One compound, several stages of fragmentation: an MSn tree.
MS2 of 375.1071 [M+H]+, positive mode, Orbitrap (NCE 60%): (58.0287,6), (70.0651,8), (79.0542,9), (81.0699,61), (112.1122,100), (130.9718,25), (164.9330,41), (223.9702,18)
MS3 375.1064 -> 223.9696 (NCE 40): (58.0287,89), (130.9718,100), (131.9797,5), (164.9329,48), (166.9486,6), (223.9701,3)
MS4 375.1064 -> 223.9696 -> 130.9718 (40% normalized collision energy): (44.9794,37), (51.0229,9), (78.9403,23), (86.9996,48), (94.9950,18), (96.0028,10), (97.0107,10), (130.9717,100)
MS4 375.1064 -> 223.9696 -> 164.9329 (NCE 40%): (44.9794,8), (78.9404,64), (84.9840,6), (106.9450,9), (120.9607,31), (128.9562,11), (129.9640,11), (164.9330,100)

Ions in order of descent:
C17H25Cl2N2OS+ -(C10H17N)-> C7H8Cl2NOS+ -(C2H4ClNO)-> C5H4ClS+
C17H25Cl2N2OS+ -(C10H17N)-> C7H8Cl2NOS+ -(C2H5NO)-> C5H3Cl2S+
{"formula": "C17H24Cl2N2OS", "smiles": "s1c(Cl)cc(CC(=O)N(C)C2CCCCC2N2CCCC2)c1Cl"}
